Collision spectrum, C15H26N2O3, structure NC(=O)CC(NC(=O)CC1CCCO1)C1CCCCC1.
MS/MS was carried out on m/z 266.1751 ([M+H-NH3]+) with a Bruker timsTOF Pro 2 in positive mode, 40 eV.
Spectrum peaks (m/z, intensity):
#Peak m/z,RA,Ion
67.0544,0.17,C5H7+
71.0489,0.47,C4H7O+
91.0542,0.13,C7H7+
93.0701,0.13,C7H9+
95.0854,0.65,C7H11+
112.1124,1.00,C7H14N+
113.0600,0.17,C6H9O2+
154.1227,0.18,C9H16NO+
